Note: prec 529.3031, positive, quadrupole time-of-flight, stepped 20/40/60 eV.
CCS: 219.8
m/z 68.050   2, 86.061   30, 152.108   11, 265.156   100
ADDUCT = [2M+H]+
FORMULA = C14H20N2O3
FRAGMENTS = 265.156 C14H21N2O3+, 152.108 C9H14NO+, 86.061 C4H8NO+
SMILES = Cc1ccc(OCCNC(=O)C2CC(O)CN2)cc1
